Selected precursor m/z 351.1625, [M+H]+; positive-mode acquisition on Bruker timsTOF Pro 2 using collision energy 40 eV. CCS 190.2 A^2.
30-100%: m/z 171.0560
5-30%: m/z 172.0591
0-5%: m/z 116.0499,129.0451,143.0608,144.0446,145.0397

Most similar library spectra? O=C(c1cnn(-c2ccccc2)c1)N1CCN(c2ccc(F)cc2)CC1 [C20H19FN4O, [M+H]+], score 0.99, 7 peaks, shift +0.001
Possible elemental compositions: C17H28F2OS2 (+0.7 ppm), C20H19FN4O (+2.7 ppm), C12H26F3N2O4P (-8.6 ppm), C12H26ClF3N4S (+9.5 ppm); 61 CHNOPSFCl formulas within 10 ppm
Formula: C20H19FN4O
Which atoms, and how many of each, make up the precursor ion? C20H20FN4O+
Identity: 1-(2-fluorophenyl)-4-(1-phenyl-1H-pyrazole-4-carbonyl)piperazine
Resolved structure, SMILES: N1(C(=O)c2cnn(-c3ccccc3)c2)CCN(c2ccccc2F)CC1
